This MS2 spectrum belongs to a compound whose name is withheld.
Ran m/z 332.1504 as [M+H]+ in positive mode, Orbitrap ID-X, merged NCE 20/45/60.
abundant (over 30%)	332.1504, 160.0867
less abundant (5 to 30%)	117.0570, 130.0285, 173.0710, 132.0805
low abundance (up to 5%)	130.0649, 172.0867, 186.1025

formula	C19H17N5O
smiles	Cc1cc(-c2ccncc2)nn1CCNC(=O)c1cccc(C#N)c1
